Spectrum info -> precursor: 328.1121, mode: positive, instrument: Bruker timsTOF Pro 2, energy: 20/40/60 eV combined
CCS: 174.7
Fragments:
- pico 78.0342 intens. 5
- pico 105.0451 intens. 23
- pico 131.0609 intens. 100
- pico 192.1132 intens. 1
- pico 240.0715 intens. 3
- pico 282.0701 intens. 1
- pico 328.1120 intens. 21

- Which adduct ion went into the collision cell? [M+H]+
- What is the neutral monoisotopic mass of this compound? 327.1041
- Which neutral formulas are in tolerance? C17H17N3O2S (+2.1 ppm), C14H15F6NO (-2.9 ppm), C18H18NO3P (+7.3 ppm), C14H21N3O2S2 (-8.2 ppm), C8H16F2N7O3P (+8.5 ppm); 58 CHNOPSFCl formulas within 10 ppm
- Which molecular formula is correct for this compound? C17H17N3O2S
- How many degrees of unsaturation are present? 11
- What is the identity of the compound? N-ethoxy-4-[({imidazo[1,2-a]pyridin-2-yl}methyl)sulfanyl]benzamide
- Structure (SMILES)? c1(CSc2ccc(C(=O)NOCC)cc2)cn2ccccc2n1
